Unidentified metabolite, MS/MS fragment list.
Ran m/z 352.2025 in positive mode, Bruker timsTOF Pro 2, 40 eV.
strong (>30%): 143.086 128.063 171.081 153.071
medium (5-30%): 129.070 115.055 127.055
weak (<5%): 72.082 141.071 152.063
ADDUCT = [M+H]+
FORMULA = C21H25N3O2
SMILES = CC(C)C(NC(=O)C1CC12CCc1ccccc12)c1nc(C2CC2)no1
